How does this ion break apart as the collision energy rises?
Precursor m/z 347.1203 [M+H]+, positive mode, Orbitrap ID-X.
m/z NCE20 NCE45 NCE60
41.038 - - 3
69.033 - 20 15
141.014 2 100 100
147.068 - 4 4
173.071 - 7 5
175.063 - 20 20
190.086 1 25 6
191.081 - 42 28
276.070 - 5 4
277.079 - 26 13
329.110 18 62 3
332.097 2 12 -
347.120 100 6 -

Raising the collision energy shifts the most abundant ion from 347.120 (C18H17F2N2O3+) to 141.014 (C7H3F2O+).
Q: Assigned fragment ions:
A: 332.097 C17H14F2N2O3+; 329.110 C18H15F2N2O2+; 277.079 C14H11F2N2O2+; 191.081 C10H11N2O2+; 190.086 C11H12NO2+; 175.063 C10H9NO2+; 141.014 C7H3F2O+; 69.033 C4H5O+
Q: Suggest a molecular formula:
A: C18H16F2N2O3
Q: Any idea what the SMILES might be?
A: COc1ccc(NC(=O)c2c(F)cccc2F)cc1N1CCCC1=O
